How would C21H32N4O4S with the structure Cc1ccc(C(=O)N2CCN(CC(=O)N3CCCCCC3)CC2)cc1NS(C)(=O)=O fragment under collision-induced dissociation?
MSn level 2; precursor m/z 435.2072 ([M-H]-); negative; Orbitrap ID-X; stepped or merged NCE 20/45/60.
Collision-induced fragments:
short [up to 5%]: 149.071 261.076. medium [5 to 30%]: 76.970 [CHO2S-]. tall [over 30%]: 63.962 [O2S-] 78.985 [CH3O2S-] 435.207 [C21H31N4O4S-].
